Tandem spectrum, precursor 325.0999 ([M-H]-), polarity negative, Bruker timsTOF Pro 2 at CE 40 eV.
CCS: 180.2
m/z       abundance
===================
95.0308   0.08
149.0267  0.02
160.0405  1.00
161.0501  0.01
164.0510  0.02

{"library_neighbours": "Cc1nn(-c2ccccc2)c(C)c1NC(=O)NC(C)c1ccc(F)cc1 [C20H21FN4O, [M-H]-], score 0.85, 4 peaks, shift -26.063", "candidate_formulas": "C12H20ClF5O2 (-0.1 ppm), C12H23ClN2O4S (+1.4 ppm), C18H15FN2O3 (+1.6 ppm); 63 CHNOPSFCl formulas within 10 ppm", "formula": "C18H15FN2O3", "rdbe": "12", "name": "N-[1-(3-fluorophenyl)ethyl]-2-methyl-1,3-dioxo-2,3-dihydro-1H-isoindole-5-carboxamide", "smiles": "CC(NC(=O)c1ccc2c(c1)C(=O)N(C)C2=O)c1cccc(F)c1"}
